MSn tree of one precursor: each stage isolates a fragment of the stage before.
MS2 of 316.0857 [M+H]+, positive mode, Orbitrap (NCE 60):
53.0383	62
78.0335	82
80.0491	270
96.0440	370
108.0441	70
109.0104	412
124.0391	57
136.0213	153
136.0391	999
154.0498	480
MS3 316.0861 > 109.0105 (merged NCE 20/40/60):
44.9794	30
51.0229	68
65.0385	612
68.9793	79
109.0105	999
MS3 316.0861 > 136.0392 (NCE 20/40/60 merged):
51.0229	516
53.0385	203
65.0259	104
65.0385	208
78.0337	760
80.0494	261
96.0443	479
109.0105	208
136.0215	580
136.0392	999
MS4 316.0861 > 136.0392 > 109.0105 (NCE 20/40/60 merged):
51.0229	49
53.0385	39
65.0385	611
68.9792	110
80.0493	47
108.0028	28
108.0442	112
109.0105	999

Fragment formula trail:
C14H14N5O2S+ -(C7H8N4S)-> C7H6NO2+
Question: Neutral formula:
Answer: C14H13N5O2S
Question: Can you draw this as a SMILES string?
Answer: n1(-c2ccsc2)cc(CNC(=O)c2cccnc2OC)nn1
Question: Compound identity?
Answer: 2-methoxy-N-{[1-(thiophen-3-yl)-1H-1,2,3-triazol-4-yl]methyl}pyridine-3-carboxamide
